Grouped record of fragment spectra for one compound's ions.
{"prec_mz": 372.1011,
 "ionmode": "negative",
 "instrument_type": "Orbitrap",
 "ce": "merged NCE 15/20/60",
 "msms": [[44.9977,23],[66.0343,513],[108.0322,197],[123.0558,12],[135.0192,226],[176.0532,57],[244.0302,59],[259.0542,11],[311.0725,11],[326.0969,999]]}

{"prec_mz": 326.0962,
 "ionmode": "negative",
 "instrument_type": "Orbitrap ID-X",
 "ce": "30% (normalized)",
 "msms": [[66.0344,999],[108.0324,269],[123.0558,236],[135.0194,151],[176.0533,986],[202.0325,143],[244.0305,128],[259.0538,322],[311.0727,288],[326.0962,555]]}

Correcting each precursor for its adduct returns 327.1029 from 372.1011 as [M+HCOO]-, 327.1035 from 326.0962 as [M-H]-.
FORMULA	C17H17N3O2S
FRAGMENTS	from the [M+HCOO]- precursor, 326.0969 C17H16N3O2S-; 244.0302 C12H8N2O2S-; 135.0192 C6H3N2O2-; 108.0322 C5H4N2O-; 66.0343 C4H4N-
SMILES	COc1ccc(NC(=O)CC(c2ccsc2)n2cccc2)cn1
